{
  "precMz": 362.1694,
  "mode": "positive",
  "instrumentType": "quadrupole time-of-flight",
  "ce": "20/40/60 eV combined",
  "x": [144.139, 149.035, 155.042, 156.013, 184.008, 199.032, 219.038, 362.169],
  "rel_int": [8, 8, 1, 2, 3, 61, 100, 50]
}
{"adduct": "[M+H]+", "formula": "C16H22F3N3O3", "groups": "methoxy, urea, pyridine, morpholine, trifluoromethyl", "smiles": "COc1cc(C(F)(F)F)ncc1NC(=O)N1CCOCC1CC(C)C"}
